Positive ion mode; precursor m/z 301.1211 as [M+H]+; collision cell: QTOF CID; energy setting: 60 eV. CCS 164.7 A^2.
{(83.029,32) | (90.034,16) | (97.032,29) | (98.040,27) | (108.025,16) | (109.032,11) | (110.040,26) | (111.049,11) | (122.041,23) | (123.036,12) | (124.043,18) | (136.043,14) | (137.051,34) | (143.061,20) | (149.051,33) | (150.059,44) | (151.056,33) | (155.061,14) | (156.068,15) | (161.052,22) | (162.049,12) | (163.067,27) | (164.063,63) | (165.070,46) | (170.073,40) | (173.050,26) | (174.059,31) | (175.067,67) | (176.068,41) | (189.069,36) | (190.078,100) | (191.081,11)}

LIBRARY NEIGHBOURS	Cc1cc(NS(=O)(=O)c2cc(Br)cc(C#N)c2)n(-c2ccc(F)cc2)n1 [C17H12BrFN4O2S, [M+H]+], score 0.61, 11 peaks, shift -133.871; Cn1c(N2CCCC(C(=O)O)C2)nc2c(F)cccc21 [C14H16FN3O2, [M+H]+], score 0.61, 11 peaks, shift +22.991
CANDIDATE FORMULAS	C14H13FN6O (+1.1 ppm), C21H16O2 (-4.0 ppm), C12H23F2O2PS (+4.6 ppm), C13H17FN2O5 (+5.6 ppm), C16H16N2O4 (+9.4 ppm); 41 CHNOPSFCl formulas within 10 ppm
FORMULA	C14H13FN6O
GROUPS	aniline nitrogen, benzene ring, aryl fluoride
SMILES	Fc1ccc(NCc2ccon2)cc1-n1nnnc1C1CC1
